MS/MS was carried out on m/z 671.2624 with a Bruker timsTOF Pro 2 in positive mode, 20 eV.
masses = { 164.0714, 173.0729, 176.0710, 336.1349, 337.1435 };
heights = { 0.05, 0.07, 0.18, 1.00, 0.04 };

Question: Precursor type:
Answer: [2M+H]+
Question: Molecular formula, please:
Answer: C19H17N3O3
Question: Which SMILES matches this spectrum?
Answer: c1cc(CNC(=O)c2cc3ccccc3[nH]2)ccc1N1CCOC1=O
